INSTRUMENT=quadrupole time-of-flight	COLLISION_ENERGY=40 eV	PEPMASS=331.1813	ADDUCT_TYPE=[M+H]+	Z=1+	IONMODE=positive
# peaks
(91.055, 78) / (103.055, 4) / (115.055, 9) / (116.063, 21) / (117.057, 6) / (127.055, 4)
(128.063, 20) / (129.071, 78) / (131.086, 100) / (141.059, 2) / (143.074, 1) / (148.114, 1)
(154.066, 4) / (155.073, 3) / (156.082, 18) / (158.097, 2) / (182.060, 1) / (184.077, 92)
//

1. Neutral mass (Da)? 330.1732
2. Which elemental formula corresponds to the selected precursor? C22H23N2O+
3. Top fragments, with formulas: 184.077 C12H10NO+; 131.086 C10H11+; 91.055 C7H7+
4. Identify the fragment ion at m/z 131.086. C10H11+
5. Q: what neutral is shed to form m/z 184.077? C10H13N
6. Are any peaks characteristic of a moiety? 91.055 = benzyl/tropylium
7. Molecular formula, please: C22H22N2O
8. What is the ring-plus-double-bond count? 13
9. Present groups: amide, benzene ring, indole
10. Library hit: 2-(3-benzylazetidine-1-carbonyl)-4-cyclopropyl-1H-indole
11. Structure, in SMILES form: O=C(c1cc2c(C3CC3)cccc2[nH]1)N1CC(Cc2ccccc2)C1
